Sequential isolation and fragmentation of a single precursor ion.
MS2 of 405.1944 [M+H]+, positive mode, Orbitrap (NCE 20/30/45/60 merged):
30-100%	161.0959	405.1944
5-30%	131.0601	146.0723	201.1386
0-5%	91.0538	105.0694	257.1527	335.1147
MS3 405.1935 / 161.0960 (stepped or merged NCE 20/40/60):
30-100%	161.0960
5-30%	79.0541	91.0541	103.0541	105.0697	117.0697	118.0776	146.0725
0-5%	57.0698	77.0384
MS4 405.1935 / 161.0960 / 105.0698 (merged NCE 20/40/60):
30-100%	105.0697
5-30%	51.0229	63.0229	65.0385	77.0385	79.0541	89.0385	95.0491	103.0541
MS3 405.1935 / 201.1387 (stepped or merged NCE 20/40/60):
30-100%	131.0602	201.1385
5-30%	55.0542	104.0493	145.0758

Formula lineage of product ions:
C20H29N4O3S+, minus C9H16N4O2S gives C11H13O+, minus C3H4O gives C8H9+
C20H29N4O3S+, minus C7H12N2O3S gives C13H17N2+
1. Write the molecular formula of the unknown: C20H28N4O3S
2. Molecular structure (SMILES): Cn1cc(S(=O)(=O)N2CCCN(C(=O)c3ccc(C(C)(C)C)cc3)CC2)cn1
